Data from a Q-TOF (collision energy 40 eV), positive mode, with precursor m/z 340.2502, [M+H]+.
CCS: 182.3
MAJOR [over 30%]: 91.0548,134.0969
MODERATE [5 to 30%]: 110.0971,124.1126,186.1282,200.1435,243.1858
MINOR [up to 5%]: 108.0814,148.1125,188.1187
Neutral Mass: 339.2423
Precursor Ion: C20H30N5+
Fragments: 243.1858 C16H23N2+, 186.1282 C13H16N+, 134.0969 C9H12N+, 110.0971 C7H12N+, 91.0548 C7H7+
Diagnostic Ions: 91.0548 = benzyl/tropylium
Formula: C20H29N5
Smiles: Cc1nnc(CN2CC3(C)CN(Cc4ccccc4)CC3(C)C2)n1C
Name: 3-({5-benzyl-3a,6a-dimethyl-octahydropyrrolo[3,4-c]pyrrol-2-yl}methyl)-4,5-dimethyl-4H-1,2,4-triazole
